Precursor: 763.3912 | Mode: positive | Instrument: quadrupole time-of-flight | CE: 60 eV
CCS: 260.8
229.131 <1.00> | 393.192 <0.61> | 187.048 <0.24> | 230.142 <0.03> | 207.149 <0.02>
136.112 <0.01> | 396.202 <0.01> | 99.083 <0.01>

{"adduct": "[2M+Na]+", "formula": "C20H26N4O3", "fragments": "229.131 C12H18N2NaO+; 187.048 C8H8N2NaO2+", "smiles": "Cc1cc(C)c(NC(=O)CN(C)C(=O)Nc2c(C)ccn(C)c2=O)c(C)c1"}
